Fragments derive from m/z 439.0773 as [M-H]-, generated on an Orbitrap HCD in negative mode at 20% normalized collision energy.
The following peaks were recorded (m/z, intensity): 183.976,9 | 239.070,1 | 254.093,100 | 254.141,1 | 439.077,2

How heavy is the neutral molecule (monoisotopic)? 440.0848. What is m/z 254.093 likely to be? C14H12N3O2-. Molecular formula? C21H21BrN4O2. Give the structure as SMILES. Cc1cc(Br)ccc1NC(=O)CN(C)C(=O)c1cc(Cc2ccccc2)[nH]n1.
